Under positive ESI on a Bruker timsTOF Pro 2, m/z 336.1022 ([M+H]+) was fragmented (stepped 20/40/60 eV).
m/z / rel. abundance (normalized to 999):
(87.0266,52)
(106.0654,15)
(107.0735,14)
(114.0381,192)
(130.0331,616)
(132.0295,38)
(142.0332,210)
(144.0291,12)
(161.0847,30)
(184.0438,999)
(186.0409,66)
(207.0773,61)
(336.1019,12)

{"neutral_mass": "335.0940", "precursor_ion": "C15H18N3O4S+", "fragments": "184.0438 C8H10NO2S+, 142.0332 C6H8NOS+, 130.0331 C5H8NOS+", "formula": "C15H17N3O4S", "rdbe": "9", "groups": "amide, nitro, benzene ring, thiazole", "name": "3-(4,5-dimethyl-2-oxo-2,3-dihydro-1,3-thiazol-3-yl)-N-methyl-N-(3-nitrophenyl)propanamide", "smiles": "Cc1sc(=O)n(CCC(=O)N(C)c2cccc([N+](=O)[O-])c2)c1C"}
